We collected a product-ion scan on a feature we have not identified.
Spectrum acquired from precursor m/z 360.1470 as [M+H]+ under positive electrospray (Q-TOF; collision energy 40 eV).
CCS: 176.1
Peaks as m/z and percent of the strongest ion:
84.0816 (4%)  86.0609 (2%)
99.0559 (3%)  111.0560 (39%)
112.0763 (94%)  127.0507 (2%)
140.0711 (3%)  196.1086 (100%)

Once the [M+H]+ adduct is accounted for, M = 360.1470 - 1.0073 = 359.1397 Da.
67 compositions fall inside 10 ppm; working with C17H18FN5O3 (+1.0 ppm; RDBE 11).
Candidate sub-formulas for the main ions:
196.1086 C9H14N3O2+, loss of C8H5FN2O
112.0763 C6H10NO+, loss of C11H9FN4O2
99.0559 C4H7N2O+, loss of C13H12FN3O2
84.0816 C5H10N+, loss of C12H9FN4O3
Annotation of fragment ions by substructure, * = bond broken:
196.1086 *CN1CC(C)OC(c2nnc(C)o2)C1
112.0763 *CN1CC(*)OC(C)C1
99.0559 *C(*)c1nnc(C)o1
Result: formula C17H18FN5O3, SMILES Cc1nnc(C2CN(Cc3nc(-c4ccccc4F)no3)CC(C)O2)o1
